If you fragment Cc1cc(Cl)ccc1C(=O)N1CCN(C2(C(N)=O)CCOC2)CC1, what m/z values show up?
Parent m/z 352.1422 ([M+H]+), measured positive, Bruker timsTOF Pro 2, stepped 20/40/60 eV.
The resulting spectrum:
{"mz_values": [89.0385,98.9999,125.0156,153.0107,307.1208,352.1426], "intensity_values": [71,34,444,999,286,302]}
